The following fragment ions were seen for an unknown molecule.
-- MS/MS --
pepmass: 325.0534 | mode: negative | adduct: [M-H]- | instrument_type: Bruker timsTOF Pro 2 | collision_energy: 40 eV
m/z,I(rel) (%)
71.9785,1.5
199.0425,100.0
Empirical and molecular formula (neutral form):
C13H15ClN4O2S
Compound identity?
3-{[(3-chloropyridin-4-yl)methyl]sulfanyl}-4-[(oxolan-2-yl)methyl]-4,5-dihydro-1H-1,2,4-triazol-5-one
Propose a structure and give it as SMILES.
O=c1[nH]nc(SCc2ccncc2Cl)n1CC1CCCO1
